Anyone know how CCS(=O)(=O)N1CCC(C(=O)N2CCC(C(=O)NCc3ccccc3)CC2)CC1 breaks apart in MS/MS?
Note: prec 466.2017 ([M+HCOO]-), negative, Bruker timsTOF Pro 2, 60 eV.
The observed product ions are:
63.9620 5, 79.9807 18, 93.0015 32, 98.0597 8, 104.0513 2, 108.0118 100, 110.0625 3, 127.0874 28, 148.0445 12, 176.0743 13, 195.1509 9, 200.1089 7, 215.1198 7, 217.1257 4, 217.1336 29, 219.0814 5, 328.2058 6
